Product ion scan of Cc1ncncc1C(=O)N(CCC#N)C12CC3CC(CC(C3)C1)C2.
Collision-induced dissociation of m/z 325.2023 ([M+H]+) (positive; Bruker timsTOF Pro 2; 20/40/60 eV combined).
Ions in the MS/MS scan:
strong (>30%): 135.117 325.203
medium (5-30%): 79.055 93.070 107.086 121.040
weak (<5%): 77.039 284.176
